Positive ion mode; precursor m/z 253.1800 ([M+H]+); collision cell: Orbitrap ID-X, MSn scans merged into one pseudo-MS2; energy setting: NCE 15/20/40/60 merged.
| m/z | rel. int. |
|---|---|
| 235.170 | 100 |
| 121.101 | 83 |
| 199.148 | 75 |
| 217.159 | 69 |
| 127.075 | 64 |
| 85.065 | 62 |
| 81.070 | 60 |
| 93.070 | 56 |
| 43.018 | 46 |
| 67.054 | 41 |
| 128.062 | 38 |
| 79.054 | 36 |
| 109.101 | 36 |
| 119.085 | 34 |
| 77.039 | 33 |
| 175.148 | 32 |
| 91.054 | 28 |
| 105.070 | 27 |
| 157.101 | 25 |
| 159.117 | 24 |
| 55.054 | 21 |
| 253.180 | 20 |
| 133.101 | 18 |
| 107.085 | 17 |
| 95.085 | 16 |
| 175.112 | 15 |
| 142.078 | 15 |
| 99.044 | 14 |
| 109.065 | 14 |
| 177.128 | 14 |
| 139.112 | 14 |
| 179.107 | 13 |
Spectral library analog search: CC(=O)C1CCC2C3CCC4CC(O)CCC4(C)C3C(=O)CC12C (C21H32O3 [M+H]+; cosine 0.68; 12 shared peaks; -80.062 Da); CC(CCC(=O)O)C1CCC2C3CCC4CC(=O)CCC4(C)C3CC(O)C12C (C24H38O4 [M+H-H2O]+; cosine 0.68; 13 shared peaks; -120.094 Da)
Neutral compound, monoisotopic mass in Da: 252.1725
Based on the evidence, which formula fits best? C15H24O3
What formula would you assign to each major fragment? 235.170 C15H23O2+; 217.159 C15H21O+; 121.101 C9H13+
Ring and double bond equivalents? 4
Functional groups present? carboxylic acid, ketone
Candidate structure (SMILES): C=C(C=CC(CCC(=O)O)C(C)C)CCC(C)=O
Common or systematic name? (4S)-7-methylidene-10-oxo-4-(propan-2-yl)undec-5-enoic acid
